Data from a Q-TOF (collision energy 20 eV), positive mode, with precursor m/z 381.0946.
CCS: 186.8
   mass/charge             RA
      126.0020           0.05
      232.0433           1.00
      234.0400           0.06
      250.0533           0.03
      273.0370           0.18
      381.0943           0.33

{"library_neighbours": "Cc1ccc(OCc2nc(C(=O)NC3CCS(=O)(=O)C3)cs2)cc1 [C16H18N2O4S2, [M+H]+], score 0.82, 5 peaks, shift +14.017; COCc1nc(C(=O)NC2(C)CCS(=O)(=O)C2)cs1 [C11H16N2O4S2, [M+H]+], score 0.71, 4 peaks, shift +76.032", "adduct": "[M+H]+", "formula": "C17H20N2O4S2", "smiles": "Cc1ccc(OCc2nc(C(=O)N(C)C3CCS(=O)(=O)C3)cs2)cc1"}
